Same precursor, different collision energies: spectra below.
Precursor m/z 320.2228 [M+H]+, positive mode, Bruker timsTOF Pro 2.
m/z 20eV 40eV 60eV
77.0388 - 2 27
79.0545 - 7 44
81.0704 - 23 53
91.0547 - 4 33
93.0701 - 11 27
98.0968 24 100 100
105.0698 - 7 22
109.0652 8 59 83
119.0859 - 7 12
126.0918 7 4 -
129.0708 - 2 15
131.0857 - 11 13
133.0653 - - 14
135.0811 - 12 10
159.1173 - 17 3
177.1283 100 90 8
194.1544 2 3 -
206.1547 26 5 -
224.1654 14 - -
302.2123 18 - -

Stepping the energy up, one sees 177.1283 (C12H17O+) lose its lead to 98.0968 (C6H12N+).
Fragmentation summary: 302.2123 C19H28NO2+; 224.1654 C13H22NO2+; 206.1547 C13H20NO+; 177.1283 C12H17O+; 159.1173 C12H15+; 135.0811 C9H11O+; 133.0653 C9H9O+; 131.0857 C10H11+
From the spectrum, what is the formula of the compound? C19H29NO3
Connectivity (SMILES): CCc1ccc(C2CC(C)CCN2C(=O)CC2(O)CCCC2)o1
